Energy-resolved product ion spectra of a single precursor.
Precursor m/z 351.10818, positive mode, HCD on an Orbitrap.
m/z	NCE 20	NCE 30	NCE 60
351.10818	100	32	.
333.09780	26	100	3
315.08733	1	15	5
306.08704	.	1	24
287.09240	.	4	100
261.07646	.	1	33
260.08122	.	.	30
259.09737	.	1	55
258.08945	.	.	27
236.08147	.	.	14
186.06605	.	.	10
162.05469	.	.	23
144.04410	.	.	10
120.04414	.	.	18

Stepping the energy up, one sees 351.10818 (C18H15N4O4+) lose its lead to 287.09240 (C17H11N4O+).
{"adduct": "[M+H]+", "fragments": "333.09780 C18H13N4O3+; 315.08733 C18H11N4O2+; 287.09240 C17H11N4O+; 259.09737 C16H11N4+; 120.04414 C7H6NO+", "formula": "C18H14N4O4", "class": "Benzenoids > Benzene and substituted derivatives > Benzoic acids and derivatives", "smiles": "n1ccc(Nc2ccccc2C(=O)O)nc1Nc1cccc(C(=O)O)c1", "name": "Bisanilinopyrimidine, 3q"}
